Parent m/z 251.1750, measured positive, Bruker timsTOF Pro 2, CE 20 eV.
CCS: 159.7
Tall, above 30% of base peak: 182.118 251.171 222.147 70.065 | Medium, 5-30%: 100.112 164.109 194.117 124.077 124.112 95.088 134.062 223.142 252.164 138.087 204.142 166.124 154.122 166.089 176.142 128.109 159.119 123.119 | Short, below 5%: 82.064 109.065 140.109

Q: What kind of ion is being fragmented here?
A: [M+H]+
Q: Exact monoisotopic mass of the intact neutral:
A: 250.1681
Q: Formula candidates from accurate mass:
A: C14H22N2O2 (-1.6 ppm), C9H23ClN6 (+1.8 ppm), C7H22N8S (-4.4 ppm), C7H19FN8O (+4.5 ppm), C10H18N8 (+9.1 ppm); 9 CHNOPSFCl formulas within 10 ppm
Q: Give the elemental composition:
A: C14H22N2O2
Q: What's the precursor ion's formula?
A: C14H23N2O2+
Q: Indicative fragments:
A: 70.065 = pyrrolinium (proline/pyrrolidine immonium)
Q: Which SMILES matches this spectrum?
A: C=C(C)CN(CC)C(=O)C1CC(=O)N(C2CC2)C1
